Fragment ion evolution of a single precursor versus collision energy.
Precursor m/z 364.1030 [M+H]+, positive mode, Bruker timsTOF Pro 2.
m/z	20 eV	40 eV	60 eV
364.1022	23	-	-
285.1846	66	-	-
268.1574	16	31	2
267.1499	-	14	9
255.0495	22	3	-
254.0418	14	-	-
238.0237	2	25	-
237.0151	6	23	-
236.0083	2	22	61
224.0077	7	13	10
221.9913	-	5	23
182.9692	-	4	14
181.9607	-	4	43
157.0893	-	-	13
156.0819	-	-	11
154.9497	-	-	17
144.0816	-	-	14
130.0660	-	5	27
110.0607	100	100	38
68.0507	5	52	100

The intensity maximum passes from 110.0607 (C6H8NO+) at low energy to 68.0507 (C4H6N+) at high energy.
FRAGMENTS: 285.1846 C17H23N3O+, 268.1574 C17H20N2O+, 267.1499 C17H19N2O+, 255.0495 C11H16BrN2+, 254.0418 C11H15BrN2+, 238.0237 C11H13BrN+, 237.0151 C11H12BrN+, 236.0083 C11H11BrN+
FORMULA: C17H22BrN3O
SMILES: Cc1noc(C)c1CNCC1CCN(c2ccc(Br)cc2)C1
NAME: {[1-(4-bromophenyl)pyrrolidin-3-yl]methyl}[(3,5-dimethyl-1,2-oxazol-4-yl)methyl]amine
